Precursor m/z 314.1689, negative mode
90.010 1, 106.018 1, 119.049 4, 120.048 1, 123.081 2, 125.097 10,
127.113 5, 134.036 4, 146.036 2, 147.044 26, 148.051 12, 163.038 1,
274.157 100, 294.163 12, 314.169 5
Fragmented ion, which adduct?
[M-H]-
Which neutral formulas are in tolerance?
C15H23F2N3O2 (+1.1 ppm), C14H28ClF2NO2 (-4.7 ppm), C12H27F2N3O2S (-9.6 ppm), C11H19F2N9 (+9.6 ppm); 22 CHNOPSFCl formulas within 10 ppm
Candidate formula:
C15H23F2N3O2
Which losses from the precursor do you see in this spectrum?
FH (hydrogen fluoride) to 294.163
Structural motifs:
amide; pyrazole
Structure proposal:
C1(OCC(=O)Nc2c(C(F)F)n[nH]c2C)CCCCC1CC
MS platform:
Bruker timsTOF Pro 2
Collision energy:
stepped 20/40/60 eV
Collision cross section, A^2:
175.6
